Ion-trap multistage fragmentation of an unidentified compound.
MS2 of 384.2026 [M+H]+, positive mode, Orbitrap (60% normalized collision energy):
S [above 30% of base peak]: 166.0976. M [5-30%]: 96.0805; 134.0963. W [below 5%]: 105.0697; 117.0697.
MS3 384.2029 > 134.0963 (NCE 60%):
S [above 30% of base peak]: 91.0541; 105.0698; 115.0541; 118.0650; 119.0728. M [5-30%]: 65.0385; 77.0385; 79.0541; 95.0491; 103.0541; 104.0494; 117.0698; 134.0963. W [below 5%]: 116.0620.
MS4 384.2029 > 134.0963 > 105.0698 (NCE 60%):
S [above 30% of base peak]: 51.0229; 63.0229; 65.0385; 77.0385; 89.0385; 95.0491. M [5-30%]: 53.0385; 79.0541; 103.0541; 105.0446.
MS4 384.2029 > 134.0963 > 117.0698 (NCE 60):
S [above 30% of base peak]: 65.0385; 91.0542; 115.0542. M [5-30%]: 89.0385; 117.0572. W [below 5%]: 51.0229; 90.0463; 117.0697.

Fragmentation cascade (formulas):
C20H26N5O3+ -(C11H14N4O3)-> C9H12N+ -(CH3N)-> C8H9+
C20H26N5O3+ -(C11H14N4O3)-> C9H12N+ -(H3N)-> C9H9+
formula	C20H25N5O3
smiles	O=C(Cn1nc2n(c1=O)CCCCC2)NCC(=O)N1CCc2ccccc2C1
